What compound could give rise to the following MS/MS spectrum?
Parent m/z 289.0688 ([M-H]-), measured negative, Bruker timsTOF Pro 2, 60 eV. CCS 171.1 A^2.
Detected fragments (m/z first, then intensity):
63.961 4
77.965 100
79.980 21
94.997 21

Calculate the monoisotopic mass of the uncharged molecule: 290.0759. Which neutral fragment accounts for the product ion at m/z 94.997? C6H14N2O3S. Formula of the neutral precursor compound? C11H18N2O3S2. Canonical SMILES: CC(C)CC(=O)NCCc1ccc(S(N)(=O)=O)s1.
